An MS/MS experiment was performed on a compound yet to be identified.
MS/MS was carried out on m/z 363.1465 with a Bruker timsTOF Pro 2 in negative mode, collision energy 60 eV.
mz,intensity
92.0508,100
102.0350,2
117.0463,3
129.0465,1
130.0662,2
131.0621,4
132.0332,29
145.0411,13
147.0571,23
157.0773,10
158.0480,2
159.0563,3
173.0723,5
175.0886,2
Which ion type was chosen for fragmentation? [M-H]-. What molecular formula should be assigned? C20H20N4O3. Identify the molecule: N-cyclopropyl-2-[2-(3-methyl-2-oxo-2,3-dihydro-1H-1,3-benzodiazol-1-yl)acetamido]benzamide. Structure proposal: Cn1c(=O)n(CC(=O)Nc2ccccc2C(=O)NC2CC2)c2ccccc21.
